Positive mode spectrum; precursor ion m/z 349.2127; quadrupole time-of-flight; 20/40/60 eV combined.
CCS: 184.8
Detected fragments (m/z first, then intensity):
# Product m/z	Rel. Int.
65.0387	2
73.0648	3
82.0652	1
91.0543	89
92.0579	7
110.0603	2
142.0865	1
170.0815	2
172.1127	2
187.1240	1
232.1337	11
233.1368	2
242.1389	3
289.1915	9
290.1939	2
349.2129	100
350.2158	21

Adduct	[M+H]+
Formula	C19H28N2O4
Smiles	c1ccc(CN2CCCC(NC(=O)C(CC)OC)(C(=O)OC)C2)cc1
